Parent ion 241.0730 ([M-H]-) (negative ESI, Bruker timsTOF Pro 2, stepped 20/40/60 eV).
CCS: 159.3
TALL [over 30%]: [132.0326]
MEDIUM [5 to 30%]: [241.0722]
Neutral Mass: 242.0804
Candidate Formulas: C12H10N4O2 (-0.4 ppm), C5H15FN6S2 (+7.9 ppm), C6H15ClN4O4 (+8.6 ppm), C6H12F2N4O4 (-9.9 ppm); 19 CHNOPSFCl formulas within 10 ppm
Formula: C12H10N4O2
Precursor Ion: C12H9N4O2-
Smiles: Cn1cc(-c2nc(-c3ccc(O)cc3)no2)cn1
